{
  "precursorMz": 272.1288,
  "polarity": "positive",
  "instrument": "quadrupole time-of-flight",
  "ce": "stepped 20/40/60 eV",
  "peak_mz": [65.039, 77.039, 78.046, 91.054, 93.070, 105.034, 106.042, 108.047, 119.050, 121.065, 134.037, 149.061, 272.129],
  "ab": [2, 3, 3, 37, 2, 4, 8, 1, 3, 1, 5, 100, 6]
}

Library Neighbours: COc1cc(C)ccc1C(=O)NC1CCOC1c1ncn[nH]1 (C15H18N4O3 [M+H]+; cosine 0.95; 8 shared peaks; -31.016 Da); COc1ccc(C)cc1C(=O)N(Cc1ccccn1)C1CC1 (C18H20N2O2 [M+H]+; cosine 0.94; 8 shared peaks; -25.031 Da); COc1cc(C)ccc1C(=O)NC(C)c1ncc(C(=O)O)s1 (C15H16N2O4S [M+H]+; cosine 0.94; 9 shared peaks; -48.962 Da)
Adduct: [M+H]+
Neutral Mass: 271.1208
Candidate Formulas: C9H23ClN3O2P (-0.4 ppm), C16H17NO3 (+2.5 ppm), C7H22N5O2PS (-6.1 ppm), C11H23F2NS2 (-9.1 ppm); 21 CHNOPSFCl formulas within 10 ppm
Formula: C16H17NO3
Precursor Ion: C16H18NO3+
Diagnostic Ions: 105.034 = benzoyl; 77.039 = phenyl
Smiles: COc1ccc(NC(=O)c2cccc(C)c2OC)cc1
